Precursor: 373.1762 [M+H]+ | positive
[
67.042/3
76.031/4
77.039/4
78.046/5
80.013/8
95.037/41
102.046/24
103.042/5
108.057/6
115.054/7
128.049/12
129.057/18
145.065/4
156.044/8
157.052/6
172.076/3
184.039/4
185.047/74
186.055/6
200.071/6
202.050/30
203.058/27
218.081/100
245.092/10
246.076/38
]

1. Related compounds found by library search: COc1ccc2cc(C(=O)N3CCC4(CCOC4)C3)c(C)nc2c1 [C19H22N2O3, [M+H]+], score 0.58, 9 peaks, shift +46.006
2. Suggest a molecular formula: C20H24N2O5
3. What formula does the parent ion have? C20H25N2O5+
4. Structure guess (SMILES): COc1cccc(Oc2ccc(C(=O)NC3(CCO)CCOCC3)nc2)c1
5. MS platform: Orbitrap ID-X, MSn scans merged into one pseudo-MS2
6. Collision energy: stepped or merged NCE 15/20/30/40/60
